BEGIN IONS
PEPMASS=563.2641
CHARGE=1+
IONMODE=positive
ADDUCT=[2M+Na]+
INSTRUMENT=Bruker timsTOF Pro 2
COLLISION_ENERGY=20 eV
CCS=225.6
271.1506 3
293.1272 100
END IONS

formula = C16H18N2O2
